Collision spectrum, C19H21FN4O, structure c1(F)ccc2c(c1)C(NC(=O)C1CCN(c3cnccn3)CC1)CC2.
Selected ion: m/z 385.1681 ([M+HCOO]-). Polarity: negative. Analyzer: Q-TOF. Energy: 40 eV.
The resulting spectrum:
94.0415:100[C4H4N3-] 98.0613:9[C5H8NO-] 162.1052:15 339.1624:22[C19H20FN4O-]
CCS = 196.9
